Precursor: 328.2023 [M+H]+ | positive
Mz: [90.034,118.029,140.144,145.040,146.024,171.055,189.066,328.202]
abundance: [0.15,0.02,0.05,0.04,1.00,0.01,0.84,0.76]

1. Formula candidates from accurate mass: C10H27FN7O2P (+0.7 ppm), C19H25N3O2 (+1.1 ppm), C16H29ClF3N (+2.9 ppm), C11H30ClN7S (-6.6 ppm); 27 CHNOPSFCl formulas within 10 ppm
2. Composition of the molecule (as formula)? C19H25N3O2
3. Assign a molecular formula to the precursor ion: C19H26N3O2+
4. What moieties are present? alcohol, benzene ring, piperidine, pyrimidine
5. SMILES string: C1CCCC2CCN(c3nc4ccccc4c(=O)n3CCO)CC12
6. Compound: 2-(decahydroisoquinolin-2-yl)-3-(2-hydroxyethyl)-3,4-dihydroquinazolin-4-one
7. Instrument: Bruker timsTOF Pro 2
8. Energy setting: stepped 20/40/60 eV
9. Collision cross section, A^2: 179.4
